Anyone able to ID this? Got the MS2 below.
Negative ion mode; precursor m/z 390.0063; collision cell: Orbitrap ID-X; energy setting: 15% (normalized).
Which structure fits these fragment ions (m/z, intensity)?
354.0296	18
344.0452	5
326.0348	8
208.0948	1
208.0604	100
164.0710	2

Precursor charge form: [M+Cl]-. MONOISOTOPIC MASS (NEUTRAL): 355.0378. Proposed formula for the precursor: C16H15Cl3NO4-. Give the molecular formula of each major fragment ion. 354.0296 C16H14Cl2NO4-; 326.0348 C15H14Cl2NO3-; 208.0604 C10H10NO4-. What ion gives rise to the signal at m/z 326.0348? C15H14Cl2NO3-. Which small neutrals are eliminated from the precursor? ClH (hydrogen chloride) to 354.0296. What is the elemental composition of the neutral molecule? C16H15Cl2NO4. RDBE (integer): 9. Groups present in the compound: carboxylic acid, ester, methoxy, benzene ring, aryl chloride. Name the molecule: 4-(2,3-Dichlorophenyl)-5-(methoxycarbonyl)-2,6-dimethyl-1,4-dihydropyridine-3-carboxylic acid. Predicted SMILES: COC(=O)C1=C(C)NC(C)=C(C(=O)O)C1c1cccc(Cl)c1Cl.
